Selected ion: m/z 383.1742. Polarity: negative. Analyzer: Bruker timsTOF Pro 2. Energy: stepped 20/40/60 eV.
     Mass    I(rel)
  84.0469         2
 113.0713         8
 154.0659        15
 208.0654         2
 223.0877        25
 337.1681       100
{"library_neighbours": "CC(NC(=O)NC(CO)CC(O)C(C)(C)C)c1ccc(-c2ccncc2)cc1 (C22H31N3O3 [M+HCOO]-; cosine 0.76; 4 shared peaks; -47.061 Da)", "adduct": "[M+HCOO]-", "formula": "C19H22N4O2", "neutral_losses": "CH2O2 (formic acid from the adduct) to 337.1681", "groups": "lactam; urea; benzene ring; pyridine; piperazine", "smiles": "CC(NC(=O)N1CCNC(=O)C1C)c1ccc(-c2ccncc2)cc1"}
